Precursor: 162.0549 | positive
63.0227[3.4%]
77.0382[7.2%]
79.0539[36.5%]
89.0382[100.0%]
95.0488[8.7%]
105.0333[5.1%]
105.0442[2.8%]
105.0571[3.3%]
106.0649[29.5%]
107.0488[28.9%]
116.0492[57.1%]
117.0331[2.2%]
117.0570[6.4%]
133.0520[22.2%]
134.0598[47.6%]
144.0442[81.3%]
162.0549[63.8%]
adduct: [M+H]+
neutral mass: 161.0477
formula: C9H7NO2
fragments: 144.0442 C9H6NO+; 134.0598 C8H8NO+; 133.0520 C8H7NO+; 117.0570 C8H7N+; 116.0492 C8H6N+; 77.0382 C6H5+
neutral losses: H2O (water) to 144.0442, CO (carbon monoxide) to 134.0598
class: Organoheterocyclic compounds > Quinolines and derivatives
smiles: c12cccc(O)c1ncc(O)c2
name: Jineol
instrument: Orbitrap ID-X
collision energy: NCE 60
